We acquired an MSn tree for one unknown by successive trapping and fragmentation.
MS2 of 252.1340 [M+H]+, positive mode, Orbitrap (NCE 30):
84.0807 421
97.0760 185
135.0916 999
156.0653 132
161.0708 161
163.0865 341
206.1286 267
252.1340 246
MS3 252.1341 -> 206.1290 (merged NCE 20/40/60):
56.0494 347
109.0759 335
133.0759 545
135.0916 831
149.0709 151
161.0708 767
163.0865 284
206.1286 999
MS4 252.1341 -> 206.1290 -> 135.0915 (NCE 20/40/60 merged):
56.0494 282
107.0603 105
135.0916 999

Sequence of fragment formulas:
C12H18N3O3+ -(CH2O2)-> C11H16N3O+ -(C3H5NO)-> C8H11N2+
FORMULA	C12H17N3O3
SMILES	CCN1C(=O)CC(C(=O)O)C1c1cnn(C)c1C
